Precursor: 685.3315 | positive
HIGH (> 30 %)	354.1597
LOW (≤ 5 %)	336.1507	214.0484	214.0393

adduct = [2M+Na]+
neutral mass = 331.1707
formula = C15H23F2N3O3
smiles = Cn1nc(C(=O)NC(C)(CO)C2CCCCC2)cc1OC(F)F
instrument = Bruker timsTOF Pro 2
collision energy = 60 eV
ccs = 264.6
